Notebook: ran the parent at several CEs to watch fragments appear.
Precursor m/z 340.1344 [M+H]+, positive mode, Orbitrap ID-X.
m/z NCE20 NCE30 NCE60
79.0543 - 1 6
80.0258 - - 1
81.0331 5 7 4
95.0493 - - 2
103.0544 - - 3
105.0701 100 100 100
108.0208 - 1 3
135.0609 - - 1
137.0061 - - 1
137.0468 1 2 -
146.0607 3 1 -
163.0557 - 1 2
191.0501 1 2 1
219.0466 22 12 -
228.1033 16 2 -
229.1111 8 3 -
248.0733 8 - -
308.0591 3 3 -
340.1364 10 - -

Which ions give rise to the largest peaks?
105.0701 C8H9+
Proposed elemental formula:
C20H18FNO3
Assigned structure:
Cc1ccc(CNC(=O)c2ccc(COc3ccc(F)cc3)o2)cc1
Name:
5-[(4-fluorophenoxy)methyl]-N-(4-methylbenzyl)-2-furamide
